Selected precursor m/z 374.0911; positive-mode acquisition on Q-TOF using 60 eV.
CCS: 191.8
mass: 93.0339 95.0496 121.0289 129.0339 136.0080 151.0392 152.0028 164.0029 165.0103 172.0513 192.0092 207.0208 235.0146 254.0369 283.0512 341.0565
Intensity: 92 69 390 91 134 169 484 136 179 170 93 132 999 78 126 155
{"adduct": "[M+H]+", "neutral_mass": "373.0829", "precursor_ion": "C18H17ClN3O4+", "fragments": "341.0565 C17H12ClN3O3+, 172.0513 C9H6N3O+, 151.0392 C8H7O3+, 121.0289 C7H5O2+, 93.0339 C6H5O+", "formula": "C18H16ClN3O4", "rdbe": "12", "groups": "amide; methoxy; benzene ring; furan; pyrazole; aryl chloride", "smiles": "COc1ccc(Cl)cc1-c1cc(NC(=O)c2occ3c2CCOC3)[nH]n1"}
